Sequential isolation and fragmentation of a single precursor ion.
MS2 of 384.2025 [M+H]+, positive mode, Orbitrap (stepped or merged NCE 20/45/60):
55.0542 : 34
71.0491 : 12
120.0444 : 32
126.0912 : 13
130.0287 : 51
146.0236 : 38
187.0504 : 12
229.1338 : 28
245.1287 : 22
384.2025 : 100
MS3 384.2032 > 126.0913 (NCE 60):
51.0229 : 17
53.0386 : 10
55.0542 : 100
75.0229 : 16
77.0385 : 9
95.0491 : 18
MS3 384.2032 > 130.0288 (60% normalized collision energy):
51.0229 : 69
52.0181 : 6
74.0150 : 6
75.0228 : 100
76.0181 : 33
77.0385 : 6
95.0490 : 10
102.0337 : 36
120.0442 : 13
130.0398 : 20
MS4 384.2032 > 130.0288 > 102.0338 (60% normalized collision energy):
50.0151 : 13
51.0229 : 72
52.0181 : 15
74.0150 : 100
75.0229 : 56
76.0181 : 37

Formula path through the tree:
C20H26N5O3+ -(C13H14N4O2)-> C7H12NO+
C20H26N5O3+ -(C12H22N4O2)-> C8H4NO+ -(CO)-> C7H4N+
FORMULA: C20H25N5O3
SMILES: O=C(Nc1ccc(C(=O)N2CCCCCC2)cc1)c1cn(C2CCOC2)nn1
